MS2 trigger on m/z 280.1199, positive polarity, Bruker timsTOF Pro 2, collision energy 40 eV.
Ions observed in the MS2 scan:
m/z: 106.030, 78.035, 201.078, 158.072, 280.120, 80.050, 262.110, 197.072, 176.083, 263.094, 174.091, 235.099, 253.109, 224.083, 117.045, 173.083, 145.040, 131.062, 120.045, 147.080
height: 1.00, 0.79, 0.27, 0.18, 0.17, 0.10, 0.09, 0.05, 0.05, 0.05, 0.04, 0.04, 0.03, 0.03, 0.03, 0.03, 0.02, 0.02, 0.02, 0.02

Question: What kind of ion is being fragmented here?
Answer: [M+H]+
Question: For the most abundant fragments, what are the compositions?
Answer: 263.094 C15H11N4O+; 262.110 C15H12N5+; 201.078 C10H9N4O+; 197.072 C12H9N2O+; 158.072 C9H8N3+; 106.030 C6H4NO+; 80.050 C5H6N+; 78.035 C5H4N+
Question: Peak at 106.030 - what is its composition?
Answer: C6H4NO+
Question: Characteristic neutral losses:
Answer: H3N (ammonia) to 263.094; H2O (water) to 262.110
Question: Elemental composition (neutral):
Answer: C15H13N5O
Question: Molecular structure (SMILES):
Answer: Cn1cnc(-c2cccc(NC(=O)c3cccnc3)c2)n1
